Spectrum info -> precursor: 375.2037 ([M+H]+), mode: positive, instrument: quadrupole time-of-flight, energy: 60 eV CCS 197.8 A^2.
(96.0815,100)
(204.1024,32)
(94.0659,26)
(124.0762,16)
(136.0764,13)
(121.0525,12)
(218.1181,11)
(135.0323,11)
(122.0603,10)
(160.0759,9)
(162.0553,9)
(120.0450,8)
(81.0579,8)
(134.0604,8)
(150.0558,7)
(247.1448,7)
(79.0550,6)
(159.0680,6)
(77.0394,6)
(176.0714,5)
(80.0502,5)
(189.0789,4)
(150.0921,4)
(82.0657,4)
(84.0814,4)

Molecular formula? C19H26N4O4. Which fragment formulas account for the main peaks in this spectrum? 204.1024 C12H14NO2+, 136.0764 C8H10NO+, 124.0762 C7H10NO+, 96.0815 C6H10N+, 94.0659 C6H8N+. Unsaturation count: 9. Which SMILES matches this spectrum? COc1ccccc1NC(=O)C1CCN(Cc2nc(C(C)OC)no2)CC1.
